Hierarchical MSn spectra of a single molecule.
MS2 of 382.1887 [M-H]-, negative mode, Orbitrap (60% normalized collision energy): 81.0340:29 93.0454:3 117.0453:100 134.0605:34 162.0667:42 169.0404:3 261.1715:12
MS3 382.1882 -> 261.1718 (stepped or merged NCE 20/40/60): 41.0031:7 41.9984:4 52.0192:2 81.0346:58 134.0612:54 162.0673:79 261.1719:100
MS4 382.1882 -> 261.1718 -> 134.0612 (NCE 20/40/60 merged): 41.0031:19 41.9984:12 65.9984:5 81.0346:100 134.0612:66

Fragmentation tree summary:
C20H24N5O3- -(C6H3NO2)-> C14H21N4O-
FORMULA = C20H25N5O3
SMILES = CC1CCCN(C(=O)C(Cc2cn(-c3cncc(C(=O)O)c3)nn2)C2CC2)C1
